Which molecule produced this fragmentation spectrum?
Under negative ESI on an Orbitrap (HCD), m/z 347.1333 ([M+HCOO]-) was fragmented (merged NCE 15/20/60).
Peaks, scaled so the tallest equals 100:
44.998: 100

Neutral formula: C13H17F3N4O. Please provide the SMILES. O=C(C1CCc2nncn2C1)N1CCC(C(F)(F)F)CC1.
